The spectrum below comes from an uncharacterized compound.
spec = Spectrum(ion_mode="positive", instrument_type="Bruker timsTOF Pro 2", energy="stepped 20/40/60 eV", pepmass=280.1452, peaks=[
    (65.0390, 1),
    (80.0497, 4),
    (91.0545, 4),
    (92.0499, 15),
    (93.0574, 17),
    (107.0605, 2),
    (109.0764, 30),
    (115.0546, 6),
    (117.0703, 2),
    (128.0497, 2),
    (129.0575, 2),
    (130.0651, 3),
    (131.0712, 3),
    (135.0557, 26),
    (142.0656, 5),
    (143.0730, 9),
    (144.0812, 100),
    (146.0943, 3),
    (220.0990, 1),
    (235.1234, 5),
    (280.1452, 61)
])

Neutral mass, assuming [M+H]+: 280.1452 - 1.0073 = 279.1379 Da.
Filtering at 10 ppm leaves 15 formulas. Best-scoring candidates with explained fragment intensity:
C14H18FN3O2 -1.4 ppm, 97%
C17H17N3O +2.7 ppm, 97%
C7H15F2N9O +4.2 ppm, 86%
C14H21N3OS -9.3 ppm, 95%
Equal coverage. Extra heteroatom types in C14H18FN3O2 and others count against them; C17H17N3O stands (+2.7 ppm, RDBE 11).
Explained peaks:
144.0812 C10H10N+, loss of C7H8N2O
143.0730 C10H9N+, loss of C7H9N2O
142.0656 C10H8N+, loss of C7H10N2O
135.0557 C7H7N2O+, loss of C10H11N
115.0546 C9H7+, loss of C8H11N3O
109.0764 C6H9N2+, loss of C11H9NO
93.0574 C6H7N+, loss of C11H11N2O
92.0499 C6H6N+, loss of C11H12N2O
80.0497 C5H6N+, loss of C12H12N2O
Fragmentation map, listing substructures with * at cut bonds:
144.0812 *Cc1c[nH]c2c(C)cccc12
143.0730 *Cc1c[nH]c2c(C)cccc12
142.0656 *Cc1c[nH]c2c(C)cccc12
135.0557 *C(=O)NCc1cccnc1
Match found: C17H17N3O / Cc1cccc2c(CC(=O)NCc3cccnc3)c[nH]c12
